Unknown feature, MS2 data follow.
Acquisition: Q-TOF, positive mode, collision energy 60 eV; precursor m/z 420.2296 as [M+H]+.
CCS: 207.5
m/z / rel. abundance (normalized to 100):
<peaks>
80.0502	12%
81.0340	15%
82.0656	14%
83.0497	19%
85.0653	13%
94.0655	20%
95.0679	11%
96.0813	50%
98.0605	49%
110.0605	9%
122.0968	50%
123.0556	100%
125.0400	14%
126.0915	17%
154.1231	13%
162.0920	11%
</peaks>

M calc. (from [M+H]+): 420.2296 - 1.0073 = 419.2223 Da
Formula: C22H30FN3O4, +0.7 ppm, RDBE 9 (one of 85 candidates at 10 ppm).
Working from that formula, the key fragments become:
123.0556 C6H7N2O+, loss of C16H24FNO3
122.0968 C8H12N+, loss of C14H19FN2O4
98.0605 C5H8NO+, loss of C17H23FN2O3
96.0813 C6H10N+, loss of C16H21FN2O4
94.0655 C6H8N+, loss of C16H23FN2O4
Answer: C22H30FN3O4, COC1(c2nc(C3CCOCC3)no2)CCN(CCCOc2ccc(F)cc2)CC1
